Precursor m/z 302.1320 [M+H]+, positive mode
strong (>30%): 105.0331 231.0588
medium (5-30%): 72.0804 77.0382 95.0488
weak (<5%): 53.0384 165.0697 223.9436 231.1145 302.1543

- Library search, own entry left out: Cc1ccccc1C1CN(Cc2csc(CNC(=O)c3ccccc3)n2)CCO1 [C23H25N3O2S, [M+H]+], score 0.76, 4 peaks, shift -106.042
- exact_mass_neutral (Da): 301.1249
- Proposed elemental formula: C16H19N3OS
- Class-specific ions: 105.0331 = benzoyl; 77.0382 = phenyl
- Output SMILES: C1CCN(Cc2sc(NC(=O)c3ccccc3)nc2C)C1
- Instrument: Orbitrap ID-X
- CE: stepped or merged NCE 15/20/60
